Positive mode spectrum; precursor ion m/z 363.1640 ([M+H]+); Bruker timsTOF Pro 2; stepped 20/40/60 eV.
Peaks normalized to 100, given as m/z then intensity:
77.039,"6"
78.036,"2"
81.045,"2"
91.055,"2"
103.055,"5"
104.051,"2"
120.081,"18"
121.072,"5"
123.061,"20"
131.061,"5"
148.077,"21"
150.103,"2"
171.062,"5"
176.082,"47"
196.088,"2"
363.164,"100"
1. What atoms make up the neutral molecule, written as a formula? C18H20F2N4O2
2. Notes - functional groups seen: amide, benzene ring, pyrrolidine
3. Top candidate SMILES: c1(C(=O)NCc2cc(C)ccc2OC(F)F)ccc(N2CCCC2)nn1
4. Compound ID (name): N-{[2-(difluoromethoxy)-5-methylphenyl]methyl}-6-(pyrrolidin-1-yl)pyridazine-3-carboxamide
